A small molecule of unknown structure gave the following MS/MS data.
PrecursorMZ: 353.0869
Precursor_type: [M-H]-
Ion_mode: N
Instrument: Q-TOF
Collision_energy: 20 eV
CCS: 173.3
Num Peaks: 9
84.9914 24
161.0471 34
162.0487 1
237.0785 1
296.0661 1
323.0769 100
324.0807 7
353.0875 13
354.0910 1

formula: C15H13F3N4O3
name: 2-({3-methyl-[1,2]oxazolo[5,4-d]pyrimidin-4-yl}amino)-2-[2-(trifluoromethoxy)phenyl]ethan-1-ol
smiles: Cc1noc2ncnc(NC(CO)c3ccccc3OC(F)(F)F)c12
